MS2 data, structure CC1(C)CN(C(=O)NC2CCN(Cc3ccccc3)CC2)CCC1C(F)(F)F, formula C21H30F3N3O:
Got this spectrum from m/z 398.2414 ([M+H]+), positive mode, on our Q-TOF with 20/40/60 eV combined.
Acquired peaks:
dominant, above 30% of base peak: 91.0549 217.1339 398.2431
intermediate, 5-30%: 152.0686 166.0843 174.1283
minor, below 5%: 125.0742 208.0951 291.1686
